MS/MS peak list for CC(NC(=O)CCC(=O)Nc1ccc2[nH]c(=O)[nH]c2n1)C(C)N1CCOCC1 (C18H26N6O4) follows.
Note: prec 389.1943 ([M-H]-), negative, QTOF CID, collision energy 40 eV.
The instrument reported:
above 30% of base peak: 149.0466 [C6H5N4O-]. 5-30%: 122.0360, 239.1401 [C12H19N2O3-].
CCS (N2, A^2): 190.5
